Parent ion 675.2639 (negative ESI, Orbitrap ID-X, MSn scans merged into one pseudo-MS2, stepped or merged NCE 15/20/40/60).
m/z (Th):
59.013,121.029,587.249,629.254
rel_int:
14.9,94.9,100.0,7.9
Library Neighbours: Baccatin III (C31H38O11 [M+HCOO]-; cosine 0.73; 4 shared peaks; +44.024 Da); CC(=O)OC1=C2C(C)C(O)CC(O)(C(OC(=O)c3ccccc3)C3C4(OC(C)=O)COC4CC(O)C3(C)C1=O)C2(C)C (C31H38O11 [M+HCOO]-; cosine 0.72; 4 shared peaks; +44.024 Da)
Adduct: [M+HCOO]-
Formula: C33H42O12
Diagnostic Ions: 59.013 = acetate or sugar cross-ring ion
Smiles: CC(=O)OC1CC2(O)C(OC(=O)c3ccccc3)C3C4(OC(C)=O)COC4CC(O)C3(C)C(O)C(OC(C)=O)C(=C1C)C2(C)C
Name: 9-Dihydro-13-acetylbaccatin III
